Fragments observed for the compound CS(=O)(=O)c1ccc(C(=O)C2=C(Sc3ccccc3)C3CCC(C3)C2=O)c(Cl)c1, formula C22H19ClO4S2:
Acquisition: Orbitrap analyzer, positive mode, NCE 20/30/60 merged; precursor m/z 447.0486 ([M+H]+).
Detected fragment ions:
79.0542 <0.02>(C6H7+) 109.0107 <0.08>(C6H5S+) 154.9896 <0.08> 173.0423 <0.03>(C11H9S+) 183.0264 <0.03>(C12H7S+) 187.0214 <0.03> 201.0315 <0.05> 201.0371 <0.26>(C12H9OS+)
211.0324 <0.02> 213.0375 <0.03>(C13H9OS+) 216.9722 <0.03>(C8H6ClO3S+) 229.0322 <0.91>(C13H9O2S+) 251.0375 <0.07> 257.0630 <1.00>(C15H13O2S+) 349.0532 <0.10> 350.0617 <0.02>
378.0919 <0.03> 411.0725 <0.09>(C22H19O4S2+) 447.0483 <0.23>(C22H20ClO4S2+)
